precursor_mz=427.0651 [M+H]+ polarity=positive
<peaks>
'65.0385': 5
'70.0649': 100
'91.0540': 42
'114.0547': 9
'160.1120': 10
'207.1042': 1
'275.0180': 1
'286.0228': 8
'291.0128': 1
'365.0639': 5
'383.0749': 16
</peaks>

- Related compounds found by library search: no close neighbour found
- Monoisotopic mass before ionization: 426.0579
- Which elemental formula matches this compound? C21H19BrN2O3
- Mass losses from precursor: CO2 (carbon dioxide) to 383.0749
- Elucidated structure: O=C(c1c[nH]c2ccc(Br)cc12)C1CCCN1C(=O)OCc1ccccc1
- Which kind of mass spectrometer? Orbitrap ID-X, MSn scans merged into one pseudo-MS2
- Energy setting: NCE 15/20/40/60 merged
